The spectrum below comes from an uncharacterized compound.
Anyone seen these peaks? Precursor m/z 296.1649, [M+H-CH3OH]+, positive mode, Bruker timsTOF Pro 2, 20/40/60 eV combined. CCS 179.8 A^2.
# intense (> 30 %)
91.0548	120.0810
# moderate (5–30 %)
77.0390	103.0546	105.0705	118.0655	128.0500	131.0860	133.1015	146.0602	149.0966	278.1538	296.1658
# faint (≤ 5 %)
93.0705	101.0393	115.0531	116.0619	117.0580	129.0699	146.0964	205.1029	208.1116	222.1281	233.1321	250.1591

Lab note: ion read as [M+H-CH3OH]+, so M = 296.1649 + 31.0189 = 327.1838 Da.
Candidates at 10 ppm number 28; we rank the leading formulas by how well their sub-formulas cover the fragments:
C20H25NO3 +1.2 ppm, 100%
C14H26N5O2P +4.4 ppm, 98%
C13H22FN7O2 +5.9 ppm, 98%
In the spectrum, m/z 250.1591 is attributed to C18H20N+ from C20H25NO3, which C14H26N5O2P cannot reproduce.
On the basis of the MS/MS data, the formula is C20H25NO3 (+1.2 ppm; 9 rings and double bonds).
Assign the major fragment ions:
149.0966 C10H13O+, loss of C9H9NO
133.1015 C10H13+, loss of C9H9NO2
131.0860 C10H11+, loss of C9H11NO2
120.0810 C8H10N+, loss of C11H12O2
118.0655 C8H8N+, loss of C11H14O2
103.0546 C8H7+, loss of C11H15NO2
91.0548 C7H7+, loss of C12H15NO2; benzyl/tropylium
Substructures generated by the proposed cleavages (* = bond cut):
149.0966 *C(C)(O)C(C)c1ccccc1
133.1015 *C(*)(C)C(C)c1ccccc1
131.0860 *C(*)(C)C(C)c1ccccc1
120.0810 *NCC(*)c1ccccc1
The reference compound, COC(CNC(=O)C(C)(O)C(C)c1ccccc1)c1ccccc1, has the formula C20H25NO3.
